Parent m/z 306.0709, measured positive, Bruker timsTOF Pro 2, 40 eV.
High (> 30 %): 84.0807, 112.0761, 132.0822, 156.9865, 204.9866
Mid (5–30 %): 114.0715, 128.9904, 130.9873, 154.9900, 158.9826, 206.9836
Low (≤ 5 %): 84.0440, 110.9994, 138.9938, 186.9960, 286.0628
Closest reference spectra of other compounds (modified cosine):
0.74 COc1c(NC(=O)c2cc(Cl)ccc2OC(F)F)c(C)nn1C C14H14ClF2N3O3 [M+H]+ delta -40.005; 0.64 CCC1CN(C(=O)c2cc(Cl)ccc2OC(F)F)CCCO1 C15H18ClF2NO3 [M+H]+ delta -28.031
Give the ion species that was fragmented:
[M+H]+
Candidate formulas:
C13H14ClF2NO3 (+2.0 ppm), C8H18Cl2FN5S (-2.5 ppm), C7H17FN3O5PS (+8.4 ppm); 58 CHNOPSFCl formulas within 10 ppm
Elemental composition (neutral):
C13H14ClF2NO3
What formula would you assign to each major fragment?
204.9866 C8H4ClF2O2+, 186.9960 C8H5ClFO2+, 138.9938 C7H4ClO+, 128.9904 C6H3ClF+, 112.0761 C6H10NO+, 84.0807 C5H10N+, 84.0440 C4H6NO+
Do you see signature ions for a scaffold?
84.0807 = tetrahydropyridinium (piperidine type)
Propose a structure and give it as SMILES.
O=C(c1cc(Cl)ccc1OC(F)F)N1CCC(O)CC1
Putative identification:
1-[5-chloro-2-(difluoromethoxy)benzoyl]piperidin-4-ol
